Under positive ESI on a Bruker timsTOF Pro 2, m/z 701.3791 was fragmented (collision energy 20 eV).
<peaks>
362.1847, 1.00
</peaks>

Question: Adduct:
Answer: [2M+Na]+
Question: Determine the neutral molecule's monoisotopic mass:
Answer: 339.1947
Question: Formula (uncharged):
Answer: C20H25N3O2
